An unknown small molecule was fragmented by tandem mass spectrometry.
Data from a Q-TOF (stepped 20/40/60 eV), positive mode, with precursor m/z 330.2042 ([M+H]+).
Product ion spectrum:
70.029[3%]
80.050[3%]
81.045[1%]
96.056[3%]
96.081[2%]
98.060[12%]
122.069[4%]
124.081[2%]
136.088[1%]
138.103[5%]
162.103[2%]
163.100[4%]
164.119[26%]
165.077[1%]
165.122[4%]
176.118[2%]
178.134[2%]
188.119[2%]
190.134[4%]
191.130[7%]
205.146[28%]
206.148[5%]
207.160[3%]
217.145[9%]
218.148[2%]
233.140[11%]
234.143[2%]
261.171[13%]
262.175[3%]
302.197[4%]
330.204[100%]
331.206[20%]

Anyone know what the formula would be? C16H23N7O
Functional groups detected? amide
Translate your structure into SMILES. CC1c2nnc(C3CCCC3)n2CCN1C(=O)CCn1ccnn1
